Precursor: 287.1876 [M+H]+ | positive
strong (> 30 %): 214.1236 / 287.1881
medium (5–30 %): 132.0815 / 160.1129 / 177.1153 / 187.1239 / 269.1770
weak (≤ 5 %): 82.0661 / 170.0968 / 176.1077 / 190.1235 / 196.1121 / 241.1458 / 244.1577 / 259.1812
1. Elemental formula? C16H22N4O
2. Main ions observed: 269.1770 C16H21N4+; 177.1153 C9H13N4+; 160.1129 C11H14N+; 132.0815 C9H10N+; 82.0661 C5H8N+
3. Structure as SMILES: CCn1cc(CN2CCC(CCO)c3ccccc32)nn1
4. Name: 2-{1-[(1-ethyl-1H-1,2,3-triazol-4-yl)methyl]-1,2,3,4-tetrahydroquinolin-4-yl}ethan-1-ol
5. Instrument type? Bruker timsTOF Pro 2
6. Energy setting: 20 eV
7. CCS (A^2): 166.4
